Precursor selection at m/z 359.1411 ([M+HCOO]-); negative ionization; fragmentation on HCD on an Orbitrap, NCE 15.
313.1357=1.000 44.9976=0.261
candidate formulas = C18H19FN2O2 (-0.5 ppm), C12H27ClN2O3S (-0.6 ppm), C13H22F4N2S (-3.5 ppm); 21 CHNOPSFCl formulas within 5 ppm
formula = C18H19FN2O2
fragments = 313.1357 C18H18FN2O2-
smiles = O=C(NCc1ccc(F)cc1)c1ccnc(OC2CCCC2)c1
